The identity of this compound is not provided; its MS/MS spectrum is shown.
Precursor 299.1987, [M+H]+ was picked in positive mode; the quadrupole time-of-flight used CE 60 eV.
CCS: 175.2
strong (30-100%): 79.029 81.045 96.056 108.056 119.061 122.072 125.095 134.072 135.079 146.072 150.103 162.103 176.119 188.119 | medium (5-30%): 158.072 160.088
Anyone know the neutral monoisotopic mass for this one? 298.1906
Ion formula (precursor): C16H23N6+
For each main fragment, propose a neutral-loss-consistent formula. 176.119 C10H14N3+; 162.103 C9H12N3+; 146.072 C8H8N3+; 134.072 C7H8N3+; 108.056 C5H6N3+
Determine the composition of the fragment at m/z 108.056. C5H6N3+
Determine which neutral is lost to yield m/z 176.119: C6H9N3
Composition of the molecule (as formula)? C16H22N6
Total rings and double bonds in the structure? 9
Which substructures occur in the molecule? aniline nitrogen, pyrrolidine
Structure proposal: c1cncc(N2CC(c3nc(C(C)C)n[nH]3)C(C3CC3)C2)n1
